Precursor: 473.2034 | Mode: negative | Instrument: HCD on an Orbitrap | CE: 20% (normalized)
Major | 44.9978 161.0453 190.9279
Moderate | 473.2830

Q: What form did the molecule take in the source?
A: [M+HCOO]-
Q: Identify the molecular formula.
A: C21H32O9
Q: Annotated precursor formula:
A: C22H33O11-
Q: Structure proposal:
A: C1(O)C(OC=C(C)C2C3OC(=O)C(C)C3C(O)CC2(C)C=C)OC(CO)C(O)C1O
